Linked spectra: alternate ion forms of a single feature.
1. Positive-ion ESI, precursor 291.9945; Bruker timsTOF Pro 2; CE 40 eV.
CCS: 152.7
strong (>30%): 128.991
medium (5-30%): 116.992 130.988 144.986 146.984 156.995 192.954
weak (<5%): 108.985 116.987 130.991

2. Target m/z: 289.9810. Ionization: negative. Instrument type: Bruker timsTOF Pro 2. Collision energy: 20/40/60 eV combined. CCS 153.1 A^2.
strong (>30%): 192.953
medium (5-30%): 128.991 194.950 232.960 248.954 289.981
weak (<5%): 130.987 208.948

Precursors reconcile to 290.9872 from 291.9945 as [M+H]+; 290.9883 from 289.9810 as [M-H]-.
Formula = C9H7ClFN3O3S
Fragments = from the [M+H]+ precursor, 128.991 C6H3ClF+
Smiles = Cc1nonc1NS(=O)(=O)c1ccc(F)cc1Cl
